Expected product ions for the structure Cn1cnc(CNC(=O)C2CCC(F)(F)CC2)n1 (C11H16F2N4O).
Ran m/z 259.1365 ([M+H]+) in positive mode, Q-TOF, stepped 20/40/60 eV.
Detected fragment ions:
(69.0453) 8; (77.0392) 19; (79.0547) 31; (96.0561) 100; (97.0542) 5; (99.0609) 75; (113.0826) 80; (119.0670) 14; (221.1203) 14; (239.1307) 73; (259.1369) 25
Ion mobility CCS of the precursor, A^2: 160.9
